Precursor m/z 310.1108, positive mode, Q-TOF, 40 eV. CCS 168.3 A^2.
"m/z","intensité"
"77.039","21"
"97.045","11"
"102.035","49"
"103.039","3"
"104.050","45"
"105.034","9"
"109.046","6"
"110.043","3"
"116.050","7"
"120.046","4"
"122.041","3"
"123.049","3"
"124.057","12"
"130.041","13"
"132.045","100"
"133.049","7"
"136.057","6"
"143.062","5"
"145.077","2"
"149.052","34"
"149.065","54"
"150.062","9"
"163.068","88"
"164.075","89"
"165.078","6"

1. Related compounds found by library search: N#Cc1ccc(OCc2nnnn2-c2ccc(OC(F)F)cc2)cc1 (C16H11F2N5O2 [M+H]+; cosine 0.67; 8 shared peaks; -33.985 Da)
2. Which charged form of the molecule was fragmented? [M+H]+
3. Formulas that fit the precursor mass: C10H17ClF5N3 (+1.3 ppm), C16H12FN5O (+3.0 ppm), C7H15F4N5O4 (-8.1 ppm), C11H15N7O2S (+8.8 ppm); 40 CHNOPSFCl formulas within 10 ppm
4. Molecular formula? C16H12FN5O
5. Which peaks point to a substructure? 109.046 = fluorobenzyl
6. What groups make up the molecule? nitrile; benzene ring; aryl fluoride
7. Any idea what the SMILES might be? Cc1ccc(F)c(-n2nnnc2COc2ccccc2C#N)c1
8. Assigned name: 2-{[1-(2-fluoro-5-methylphenyl)-1H-1,2,3,4-tetrazol-5-yl]methoxy}benzonitrile
